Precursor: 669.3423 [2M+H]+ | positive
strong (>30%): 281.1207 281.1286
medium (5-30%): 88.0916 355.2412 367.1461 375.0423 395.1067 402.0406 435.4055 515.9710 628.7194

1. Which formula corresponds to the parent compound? C21H22N2O2
2. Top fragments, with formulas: 281.1286 C17H17N2O2+
3. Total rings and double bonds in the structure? 12
4. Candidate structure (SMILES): O=C1CCCCN1CC(=O)N1CCc2c(-c3ccccc3)cccc21
5. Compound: 1-[2-oxo-2-(4-phenyl-2,3-dihydro-1H-indol-1-yl)ethyl]piperidin-2-one
6. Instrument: Bruker timsTOF Pro 2
7. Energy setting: 60 eV
8. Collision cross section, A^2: 253.7
